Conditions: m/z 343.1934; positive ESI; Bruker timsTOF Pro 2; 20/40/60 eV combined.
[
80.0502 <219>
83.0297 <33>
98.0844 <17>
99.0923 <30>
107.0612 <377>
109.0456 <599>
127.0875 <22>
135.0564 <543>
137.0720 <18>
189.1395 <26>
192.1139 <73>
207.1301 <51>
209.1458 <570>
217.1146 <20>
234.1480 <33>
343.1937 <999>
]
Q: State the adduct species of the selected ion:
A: [M+H]+
Q: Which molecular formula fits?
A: C19H23FN4O
Q: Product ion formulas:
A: 209.1458 C12H18FN2+, 135.0564 C7H7N2O+, 109.0456 C7H6F+
Q: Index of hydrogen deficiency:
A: 10
Q: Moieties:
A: amide; tertiary amine; benzene ring; pyrazole; aryl fluoride
Q: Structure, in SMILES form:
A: O=C(c1c[nH]nc1C1CC1)N1CCCN(Cc2ccc(F)cc2)CC1
Q: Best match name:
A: 1-(3-cyclopropyl-1H-pyrazole-4-carbonyl)-4-[(4-fluorophenyl)methyl]-1,4-diazepane
